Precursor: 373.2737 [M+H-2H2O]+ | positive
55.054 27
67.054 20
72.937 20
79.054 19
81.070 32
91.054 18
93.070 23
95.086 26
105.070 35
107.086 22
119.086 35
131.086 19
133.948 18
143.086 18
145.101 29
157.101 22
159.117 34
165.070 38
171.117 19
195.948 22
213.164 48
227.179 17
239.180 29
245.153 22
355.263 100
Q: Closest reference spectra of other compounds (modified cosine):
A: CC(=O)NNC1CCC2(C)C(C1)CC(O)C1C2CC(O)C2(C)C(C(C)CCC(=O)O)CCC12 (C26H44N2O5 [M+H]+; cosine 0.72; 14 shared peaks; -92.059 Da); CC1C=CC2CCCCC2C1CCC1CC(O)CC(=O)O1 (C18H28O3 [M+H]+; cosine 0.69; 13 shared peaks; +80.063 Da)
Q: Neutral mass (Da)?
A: 408.2876
Q: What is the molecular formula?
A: C24H40O5
Q: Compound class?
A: Lipids and lipid-like molecules > Steroids and steroid derivatives > Bile acids, alcohols and derivatives
Q: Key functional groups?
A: carboxylic acid; alcohol; steroid-type tetracycle
Q: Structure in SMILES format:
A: CC(CCC(=O)O)C1CCC2C3C(O)CC4CC(O)CCC4(C)C3CC(O)C12C
Q: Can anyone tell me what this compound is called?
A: cholic acid
Q: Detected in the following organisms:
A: Homo sapiens, Caenorhabditis elegans
Q: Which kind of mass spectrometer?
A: Orbitrap ID-X, MSn scans merged into one pseudo-MS2
Q: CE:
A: merged NCE 20/30/40/60
